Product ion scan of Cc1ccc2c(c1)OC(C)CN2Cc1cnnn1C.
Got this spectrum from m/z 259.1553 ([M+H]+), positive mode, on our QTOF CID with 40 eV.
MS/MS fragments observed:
abundant (> 30 %): 176.108, 148.076, 134.061. less abundant (5–30 %): 161.084, 160.076, 121.065, 107.050. low abundance (≤ 5 %): 163.100, 146.061, 79.055.
